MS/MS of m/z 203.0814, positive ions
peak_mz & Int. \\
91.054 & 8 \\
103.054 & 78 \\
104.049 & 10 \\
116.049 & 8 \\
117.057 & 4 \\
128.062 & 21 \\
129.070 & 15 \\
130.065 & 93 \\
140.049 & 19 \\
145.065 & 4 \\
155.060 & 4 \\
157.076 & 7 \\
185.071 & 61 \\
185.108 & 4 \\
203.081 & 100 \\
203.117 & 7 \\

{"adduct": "[M+H]+", "neutral_mass": "202.0742", "candidate_formulas": "C11H10N2O2 (-0.5 ppm), C8H14ClF3 (+2.5 ppm), C6H11ClN6 (+3.7 ppm)", "formula": "C11H10N2O2", "fragments": "185.071 C11H9N2O+, 157.076 C10H9N2+, 155.060 C10H7N2+, 140.049 C10H6N+", "groups": "carboxylic acid, benzene ring, pyrazole", "smiles": "Cc1c(-c2ccccc2)n[nH]c1C(=O)O", "instrument": "Orbitrap ID-X", "collision_energy": "NCE 45"}
